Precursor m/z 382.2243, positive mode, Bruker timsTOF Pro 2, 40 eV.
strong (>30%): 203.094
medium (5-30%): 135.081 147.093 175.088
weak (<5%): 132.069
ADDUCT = [M+H]+
FORMULA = C21H27N5O2
SMILES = CCN(C(=O)c1cc(-c2c(C)nn(C)c2C)n[nH]1)C(C)c1cccc(OC)c1
NAME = N-ethyl-N-[1-(3-methoxyphenyl)ethyl]-1',3',5'-trimethyl-1H,1'H-[3,4'-bipyrazole]-5-carboxamide
